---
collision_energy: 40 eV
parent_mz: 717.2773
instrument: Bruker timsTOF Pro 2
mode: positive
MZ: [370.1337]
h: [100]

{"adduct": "[2M+Na]+", "formula": "C18H19F2N3O2"}
